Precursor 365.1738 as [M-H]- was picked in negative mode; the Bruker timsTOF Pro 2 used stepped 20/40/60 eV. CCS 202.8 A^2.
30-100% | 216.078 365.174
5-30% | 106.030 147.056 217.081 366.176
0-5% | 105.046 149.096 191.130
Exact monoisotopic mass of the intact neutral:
366.1804
Q: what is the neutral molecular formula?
C19H22N6O2
Putative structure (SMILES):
Cc1ccc(-c2cc(C(=O)N3CCn4c(nnc4C4CCCC4)C3)[nH]n2)o1
